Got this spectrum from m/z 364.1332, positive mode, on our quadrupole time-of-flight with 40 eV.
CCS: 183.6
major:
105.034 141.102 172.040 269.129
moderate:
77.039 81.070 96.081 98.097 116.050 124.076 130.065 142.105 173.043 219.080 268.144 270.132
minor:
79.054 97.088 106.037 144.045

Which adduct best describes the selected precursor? [M+H]+. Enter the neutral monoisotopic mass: 363.1253. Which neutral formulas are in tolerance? C25H17NO2 (0.0 ppm), C17H21N3O4S (+1.8 ppm), C12H16F3N7O3 (-2.1 ppm), C14H28ClF2NOS2 (-2.7 ppm), C13H14F5N7 (+7.8 ppm); 93 CHNOPSFCl formulas within 10 ppm. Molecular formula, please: C17H21N3O4S. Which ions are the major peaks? 269.129 C16H17N2O2+, 172.040 C10H6NO2+, 141.102 C7H13N2O+. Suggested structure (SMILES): CS(=O)(=O)NCC1CCCCN1C(=O)c1cc(-c2ccccc2)on1. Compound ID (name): N-{[1-(5-phenyl-1,2-oxazole-3-carbonyl)piperidin-2-yl]methyl}methanesulfonamide.
